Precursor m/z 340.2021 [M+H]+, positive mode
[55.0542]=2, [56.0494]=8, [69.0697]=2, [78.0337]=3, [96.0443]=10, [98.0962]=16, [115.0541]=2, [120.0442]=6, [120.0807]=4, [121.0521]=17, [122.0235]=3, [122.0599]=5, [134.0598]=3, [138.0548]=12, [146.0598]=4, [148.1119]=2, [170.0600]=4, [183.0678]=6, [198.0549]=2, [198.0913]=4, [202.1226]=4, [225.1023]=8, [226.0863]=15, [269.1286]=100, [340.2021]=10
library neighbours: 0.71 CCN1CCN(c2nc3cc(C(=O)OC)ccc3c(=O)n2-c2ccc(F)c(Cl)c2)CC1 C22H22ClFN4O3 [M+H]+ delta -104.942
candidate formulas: C12H27ClFN7O (-0.4 ppm), C20H25N3O2 (+0.4 ppm), C12H29N5O4S (+2.4 ppm); 16 CHNOPSFCl formulas within 5 ppm
formula: C20H25N3O2
groups: amide, tertiary amine, benzene ring, pyridine, pyrrolidine
smiles: CCc1ccc(NC(=O)c2ccc(=O)n(CCN3CCCC3)c2)cc1
name: N-(4-ETHYLPHENYL)-6-OXO-1-[2-(PYRROLIDIN-1-YL)ETHYL]-1,6-DIHYDROPYRIDINE-3-CARBOXAMIDE
instrument: Orbitrap ID-X, MSn scans merged into one pseudo-MS2
collision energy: NCE 20/30/40/60 merged
